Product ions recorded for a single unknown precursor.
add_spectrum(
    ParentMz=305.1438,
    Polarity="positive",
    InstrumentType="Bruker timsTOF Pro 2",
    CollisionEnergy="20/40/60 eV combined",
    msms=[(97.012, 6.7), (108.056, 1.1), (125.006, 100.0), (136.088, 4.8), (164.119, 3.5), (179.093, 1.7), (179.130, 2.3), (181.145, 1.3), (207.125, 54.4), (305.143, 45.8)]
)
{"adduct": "[M+H]+", "formula": "C15H20N4OS", "groups": "amide, piperidine, thiophene", "smiles": "CCn1cnnc1C1CCN(C(=O)c2ccc(C)s2)CC1", "name": "4-(4-ethyl-4H-1,2,4-triazol-3-yl)-1-(5-methylthiophene-2-carbonyl)piperidine"}
